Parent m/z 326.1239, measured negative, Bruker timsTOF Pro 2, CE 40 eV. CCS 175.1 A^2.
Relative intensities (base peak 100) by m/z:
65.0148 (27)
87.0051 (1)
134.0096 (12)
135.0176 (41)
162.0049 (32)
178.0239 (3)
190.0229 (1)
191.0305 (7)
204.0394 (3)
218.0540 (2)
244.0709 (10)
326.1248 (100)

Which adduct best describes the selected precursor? [M-H]-. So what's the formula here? C14H16F3N5O. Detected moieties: amide; piperidine; pyrazole; trifluoromethyl. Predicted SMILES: Cn1cc(C2CCCCN2C(=O)c2cc(C(F)(F)F)n[nH]2)cn1.
